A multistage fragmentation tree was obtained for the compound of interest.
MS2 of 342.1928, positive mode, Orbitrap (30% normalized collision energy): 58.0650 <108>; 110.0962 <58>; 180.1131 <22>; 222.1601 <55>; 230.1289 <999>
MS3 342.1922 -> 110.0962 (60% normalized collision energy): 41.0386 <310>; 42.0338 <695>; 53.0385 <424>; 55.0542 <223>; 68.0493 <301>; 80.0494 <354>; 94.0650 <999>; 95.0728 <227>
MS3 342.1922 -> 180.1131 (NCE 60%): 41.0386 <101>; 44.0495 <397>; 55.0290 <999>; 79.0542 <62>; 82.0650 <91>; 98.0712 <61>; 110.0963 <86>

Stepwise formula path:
C18H24N5O2+ -(C11H12N4O2)-> C7H12N+
C18H24N5O2+ -(C9H10N2O)-> C9H14N3O+
Adduct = [M+H]+
Formula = C18H23N5O2
Smiles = CC(C)c1noc(CN2CCCC(COc3cc(C#N)ccn3)C2)n1
